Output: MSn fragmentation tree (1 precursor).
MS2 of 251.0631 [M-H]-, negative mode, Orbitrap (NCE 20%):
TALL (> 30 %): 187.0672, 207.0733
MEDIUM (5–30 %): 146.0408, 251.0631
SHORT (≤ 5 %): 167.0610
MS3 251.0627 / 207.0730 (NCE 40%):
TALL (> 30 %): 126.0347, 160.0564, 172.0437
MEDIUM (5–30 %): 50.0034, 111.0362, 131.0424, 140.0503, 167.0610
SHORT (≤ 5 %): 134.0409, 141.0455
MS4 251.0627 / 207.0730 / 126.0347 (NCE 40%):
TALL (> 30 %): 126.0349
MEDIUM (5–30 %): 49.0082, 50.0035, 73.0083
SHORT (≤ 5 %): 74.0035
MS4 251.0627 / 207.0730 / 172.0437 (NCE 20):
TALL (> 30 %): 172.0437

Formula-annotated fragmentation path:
C12H9F2N2O2-, minus CO2 gives C11H9F2N2-, minus CH4F gives C10H5FN2-
Molecular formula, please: C12H10F2N2O2. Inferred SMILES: Cc1nn(-c2ccccc2)c(C(F)F)c1C(=O)O.
